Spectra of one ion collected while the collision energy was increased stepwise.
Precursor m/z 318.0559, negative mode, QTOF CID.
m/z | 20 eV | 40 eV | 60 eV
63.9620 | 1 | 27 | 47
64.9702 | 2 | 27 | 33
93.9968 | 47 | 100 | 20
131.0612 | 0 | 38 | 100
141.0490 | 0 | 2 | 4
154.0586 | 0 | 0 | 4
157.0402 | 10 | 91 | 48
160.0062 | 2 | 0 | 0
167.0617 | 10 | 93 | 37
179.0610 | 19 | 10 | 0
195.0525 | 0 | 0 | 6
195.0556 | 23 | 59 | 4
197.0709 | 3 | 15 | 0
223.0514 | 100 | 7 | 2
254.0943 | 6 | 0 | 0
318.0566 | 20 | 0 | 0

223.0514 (C13H7N2O2-) dominates at low energy and 131.0612 (C8H7N2-) at high energy.
{"adduct": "[M-H]-", "fragments": "223.0514 C13H7N2O2-, 197.0709 C12H9N2O-, 195.0556 C12H7N2O-, 179.0610 C12H7N2-, 157.0402 C9H5N2O-, 131.0612 C8H7N2-, 93.9968 CH4NO2S-, 64.9702 HO2S-", "formula": "C14H13N3O4S", "smiles": "CNS(=O)(=O)c1cc(C(=O)Nc2cccc3[nH]ccc23)co1"}
